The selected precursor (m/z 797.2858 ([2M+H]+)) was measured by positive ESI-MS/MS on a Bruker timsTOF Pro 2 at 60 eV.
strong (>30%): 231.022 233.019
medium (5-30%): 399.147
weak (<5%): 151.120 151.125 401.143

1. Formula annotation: C22H23ClN2O3
2. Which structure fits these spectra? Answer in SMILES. O=C(c1ccc(Oc2cccc(Cl)c2)cc1)N1CCC(N2CCCC2=O)CC1
